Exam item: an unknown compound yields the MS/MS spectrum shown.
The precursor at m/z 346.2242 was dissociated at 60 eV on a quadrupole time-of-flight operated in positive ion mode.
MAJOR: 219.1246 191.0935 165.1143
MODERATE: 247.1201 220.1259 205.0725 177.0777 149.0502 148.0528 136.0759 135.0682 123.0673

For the [M+H]+ case the neutral comes to 346.2242 - 1.0073 = 345.2169 Da.
We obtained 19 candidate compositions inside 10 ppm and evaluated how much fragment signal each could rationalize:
C18H27N5O2 +1.3 ppm, 92%
C16H32N3O3P -3.5 ppm, 92%
C13H28ClN9 +3.8 ppm, 92%
C17H32ClN3O2 -4.0 ppm, 87%
Tied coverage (C18H27N5O2 / C13H28ClN9). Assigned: C18H27N5O2 | +1.3 ppm | RDBE 8
Observed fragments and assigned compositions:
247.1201 C12H15N4O2+, loss of C6H13N
219.1246 C11H15N4O+, loss of C7H13NO
205.0725 C9H9N4O2+, loss of C9H19N
191.0935 C9H11N4O+, loss of C9H17NO
177.0777 C8H9N4O+, loss of C10H19NO
165.1143 C8H13N4+, loss of C10H15NO2
136.0759 C8H10NO+, loss of C10H18N4O
135.0682 C6H7N4+, loss of C12H21NO2
123.0673 C5H7N4+, loss of C13H21NO2
The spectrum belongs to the C18H27N5O2 compound CCC(CC)N1CC(C(=O)Nc2cncnc2N2CCCC2)CC1=O.
